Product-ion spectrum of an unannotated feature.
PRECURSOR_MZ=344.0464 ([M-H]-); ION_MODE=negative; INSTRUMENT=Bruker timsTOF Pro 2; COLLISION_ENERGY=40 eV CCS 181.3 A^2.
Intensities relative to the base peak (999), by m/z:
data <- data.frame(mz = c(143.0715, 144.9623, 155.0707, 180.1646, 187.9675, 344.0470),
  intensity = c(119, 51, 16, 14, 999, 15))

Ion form [M-H]-; neutral M computed as 344.0464 + 1.0073 = 345.0537.
Exam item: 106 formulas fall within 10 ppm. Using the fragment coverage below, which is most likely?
C9H14F2N3O7P -0.2 ppm, 99%
C15H17Cl2NO4 +0.6 ppm, 99%
C10H14ClF2N3O6 -0.7 ppm, 99%
C14H17ClNO5P +1.1 ppm, 99%
C9H14F3N5O2S2 -1.2 ppm, 99%
Tie-break: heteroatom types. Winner C15H17Cl2NO4 (+0.6 ppm, RDBE 7); runner-up C9H14F2N3O7P needs more element kinds.
Taking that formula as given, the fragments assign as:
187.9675 C7H4Cl2NO-, loss of C8H12O3
144.9623 C6H3Cl2-, loss of C9H13NO4
143.0715 C7H11O3-, loss of C8H5Cl2NO
Which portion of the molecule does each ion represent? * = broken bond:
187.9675 *NC(=O)c1cc(Cl)cc(Cl)c1
144.9623 *c1cc(Cl)cc(Cl)c1
143.0715 *C(C(=O)O)C1CCOCC1
Answer: 3-[(3,5-dichlorophenyl)formamido]-2-(oxan-4-yl)propanoic acid; C15H17Cl2NO4; O=C(NCC(C(=O)O)C1CCOCC1)c1cc(Cl)cc(Cl)c1
Isomers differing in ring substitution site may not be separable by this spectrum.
